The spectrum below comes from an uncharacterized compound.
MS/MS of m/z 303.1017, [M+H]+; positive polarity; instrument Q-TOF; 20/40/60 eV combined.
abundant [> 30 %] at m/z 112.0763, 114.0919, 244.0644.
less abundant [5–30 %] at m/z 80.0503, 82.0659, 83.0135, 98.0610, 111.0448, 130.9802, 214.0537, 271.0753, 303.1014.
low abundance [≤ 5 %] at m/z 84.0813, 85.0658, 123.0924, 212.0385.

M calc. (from [M+H]+): 303.1017 - 1.0073 = 302.0944 Da
Mass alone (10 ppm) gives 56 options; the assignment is C12H18N2O5S, error +2.6 ppm, RDBE 5.
Sub-formulas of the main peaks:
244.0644 C10H14NO4S+, loss of C2H5NO
130.9802 C4H3O3S+, loss of C8H16N2O2
114.0919 C6H12NO+, loss of C6H7NO4S
112.0763 C6H10NO+, loss of C6H9NO4S
82.0659 C5H8N+, loss of C7H11NO5S
The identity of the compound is CNC(=O)C1(COC)CCCN1S(=O)(=O)c1ccoc1, formula C12H18N2O5S.
